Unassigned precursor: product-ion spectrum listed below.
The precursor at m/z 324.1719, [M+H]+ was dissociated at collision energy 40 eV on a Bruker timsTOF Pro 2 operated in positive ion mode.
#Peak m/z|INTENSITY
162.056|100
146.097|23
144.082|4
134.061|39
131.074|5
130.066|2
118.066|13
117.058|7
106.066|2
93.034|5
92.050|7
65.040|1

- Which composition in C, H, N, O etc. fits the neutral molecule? C19H21N3O2
- Putative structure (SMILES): CC(=O)Nc1cccc(C(=O)NCC2(c3ccccn3)CCC2)c1
